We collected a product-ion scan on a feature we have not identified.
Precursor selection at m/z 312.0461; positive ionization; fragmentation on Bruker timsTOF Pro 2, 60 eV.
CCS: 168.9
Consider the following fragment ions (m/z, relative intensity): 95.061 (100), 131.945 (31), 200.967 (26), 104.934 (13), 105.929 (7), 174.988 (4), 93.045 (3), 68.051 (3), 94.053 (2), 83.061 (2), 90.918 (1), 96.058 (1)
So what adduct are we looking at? [M+H]+. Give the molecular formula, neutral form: C11H14BrN5O. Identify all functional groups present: amide, pyrazole, aryl bromide. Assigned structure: Cc1nn(C)c(C(=O)NCc2cnn(C)c2)c1Br.
